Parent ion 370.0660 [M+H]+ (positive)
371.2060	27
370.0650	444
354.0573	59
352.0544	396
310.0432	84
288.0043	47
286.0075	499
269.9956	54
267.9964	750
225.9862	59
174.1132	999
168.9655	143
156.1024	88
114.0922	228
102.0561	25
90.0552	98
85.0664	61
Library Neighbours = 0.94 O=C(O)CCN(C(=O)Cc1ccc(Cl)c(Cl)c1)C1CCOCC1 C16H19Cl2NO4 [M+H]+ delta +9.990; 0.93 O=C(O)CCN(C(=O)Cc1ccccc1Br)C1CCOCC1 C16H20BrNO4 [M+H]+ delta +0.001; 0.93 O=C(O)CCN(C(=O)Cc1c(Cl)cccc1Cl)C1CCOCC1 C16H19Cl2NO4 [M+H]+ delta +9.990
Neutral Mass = 369.0576
Formula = C16H20BrNO4
Smiles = C1(N(CCC(=O)O)C(=O)Cc2cccc(Br)c2)CCOCC1
Name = 3-[2-(3-bromophenyl)-N-(oxan-4-yl)acetamido]propanoic acid
Instrument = Bruker timsTOF Pro 2
Collision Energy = 20 eV
Ccs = 177.2
